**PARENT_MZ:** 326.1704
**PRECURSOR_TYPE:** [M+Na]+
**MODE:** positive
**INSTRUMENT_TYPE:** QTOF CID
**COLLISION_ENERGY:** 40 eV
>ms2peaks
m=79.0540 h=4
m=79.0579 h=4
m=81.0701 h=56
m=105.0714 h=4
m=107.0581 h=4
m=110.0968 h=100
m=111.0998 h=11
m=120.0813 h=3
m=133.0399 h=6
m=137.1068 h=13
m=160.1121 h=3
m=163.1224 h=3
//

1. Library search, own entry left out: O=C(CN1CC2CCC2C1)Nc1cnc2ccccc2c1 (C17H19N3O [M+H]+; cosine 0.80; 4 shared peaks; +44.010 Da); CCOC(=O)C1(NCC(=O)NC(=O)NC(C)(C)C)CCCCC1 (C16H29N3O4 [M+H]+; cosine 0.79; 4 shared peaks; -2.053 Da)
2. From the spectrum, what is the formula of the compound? C14H21N7O
3. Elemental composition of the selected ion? C14H21N7NaO+
4. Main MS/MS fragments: 137.1068 C8H13N2+, 133.0399 C7H5N2O+, 110.0968 C7H12N+, 107.0581 C4H8N2Na+, 81.0701 C6H9+
5. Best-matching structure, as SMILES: Cc1nc(C2(NCc3nnnn3C3CC3)CCCCC2)no1
